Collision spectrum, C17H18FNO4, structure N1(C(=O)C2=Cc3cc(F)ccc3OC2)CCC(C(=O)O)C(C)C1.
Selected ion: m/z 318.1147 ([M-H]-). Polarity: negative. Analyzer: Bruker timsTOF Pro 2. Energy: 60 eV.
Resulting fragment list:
# below 5%
201.074 [C13H10FO-] / 157.029 [C10H5O2-] / 125.041 [C7H6FO-]
# 5-30%
111.025 [C6H4FO-] / 124.034 [C7H5FO-] / 148.033 [C9H5FO-] / 129.034 [C9H5O-] / 151.056 / 92.050 [C6H6N-] / 135.025 [C8H4FO-] / 150.093 / 231.082
# above 30% of base peak
101.039 [C8H5-] / 149.041 [C9H6FO-] / 121.047 [C8H6F-]
